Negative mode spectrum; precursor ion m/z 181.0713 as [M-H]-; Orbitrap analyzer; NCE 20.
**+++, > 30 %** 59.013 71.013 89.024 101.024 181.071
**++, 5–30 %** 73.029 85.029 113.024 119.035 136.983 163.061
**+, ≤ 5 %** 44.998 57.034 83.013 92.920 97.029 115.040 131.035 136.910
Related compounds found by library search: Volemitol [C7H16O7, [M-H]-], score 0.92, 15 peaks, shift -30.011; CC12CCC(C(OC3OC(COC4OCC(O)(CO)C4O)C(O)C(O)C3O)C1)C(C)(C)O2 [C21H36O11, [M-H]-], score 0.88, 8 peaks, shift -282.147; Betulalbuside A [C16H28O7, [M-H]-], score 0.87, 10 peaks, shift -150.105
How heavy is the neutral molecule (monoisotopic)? 182.0790
MolecularFormula: C6H14O6
Annotate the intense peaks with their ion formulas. 101.024 C4H5O3-; 89.024 C3H5O3-; 73.029 C3H5O2-; 71.013 C3H3O2-; 59.013 C2H3O2-
Predicted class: Organic oxygen compounds > Organooxygen compounds > Carbohydrates and carbohydrate conjugates
Putative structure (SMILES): OCC(O)C(O)C(O)C(O)CO
Has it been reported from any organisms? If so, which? Theonella swinhoei, Aronia melanocarpa, Schefflera bodinieri, among others
